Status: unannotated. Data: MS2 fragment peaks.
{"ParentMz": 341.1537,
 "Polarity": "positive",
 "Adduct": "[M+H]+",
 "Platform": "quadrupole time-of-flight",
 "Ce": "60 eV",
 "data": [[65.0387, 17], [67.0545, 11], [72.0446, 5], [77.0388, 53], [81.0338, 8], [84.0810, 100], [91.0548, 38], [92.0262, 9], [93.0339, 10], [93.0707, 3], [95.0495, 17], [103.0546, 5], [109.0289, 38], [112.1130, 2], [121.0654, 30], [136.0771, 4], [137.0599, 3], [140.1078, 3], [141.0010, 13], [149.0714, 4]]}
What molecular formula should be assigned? C16H24N2O4S. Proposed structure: C1CCC(NS(=O)(=O)c2ccc(OCC)cc2)(C(=O)NCC)C1.
